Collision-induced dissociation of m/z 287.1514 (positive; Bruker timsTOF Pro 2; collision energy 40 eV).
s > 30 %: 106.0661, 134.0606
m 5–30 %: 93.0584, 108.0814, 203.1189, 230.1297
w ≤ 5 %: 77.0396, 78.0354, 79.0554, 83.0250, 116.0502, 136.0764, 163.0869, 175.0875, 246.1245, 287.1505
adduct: [M+H]+
neutral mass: 286.1430
precursor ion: C15H19N4O2+
fragments: 134.0606 C8H8NO+, 108.0814 C7H10N+, 106.0661 C7H8N+
formula: C15H18N4O2
rdbe: 9
groups: amide, pyridine, pyrrolidine
smiles: C1CC(c2nc(C)no2)CN1C(=O)c1ccncc1CC
